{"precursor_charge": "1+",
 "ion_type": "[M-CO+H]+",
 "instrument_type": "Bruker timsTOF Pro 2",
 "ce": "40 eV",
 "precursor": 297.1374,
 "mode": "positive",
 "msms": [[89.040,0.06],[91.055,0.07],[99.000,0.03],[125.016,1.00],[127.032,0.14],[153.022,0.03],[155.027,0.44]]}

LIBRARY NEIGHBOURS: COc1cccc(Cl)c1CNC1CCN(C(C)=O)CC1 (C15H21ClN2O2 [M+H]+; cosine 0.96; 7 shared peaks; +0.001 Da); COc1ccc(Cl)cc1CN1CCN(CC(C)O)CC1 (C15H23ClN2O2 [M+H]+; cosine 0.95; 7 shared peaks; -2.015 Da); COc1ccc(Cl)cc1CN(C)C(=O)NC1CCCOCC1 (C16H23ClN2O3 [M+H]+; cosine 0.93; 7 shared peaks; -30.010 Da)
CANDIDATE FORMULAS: C16H21ClN2O3 (+3.0 ppm), C11H21FN4O4S (-5.3 ppm), C11H22Cl2N6O (+5.6 ppm), C11H21ClF4N2O2 (+7.0 ppm); 49 CHNOPSFCl formulas within 10 ppm
FORMULA: C16H21ClN2O3
DIAGNOSTIC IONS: 125.016 = chlorobenzyl, 91.055 = benzyl/tropylium
SMILES: O=C(O)CNC(=O)CN1CCCCCC1c1ccc(Cl)cc1
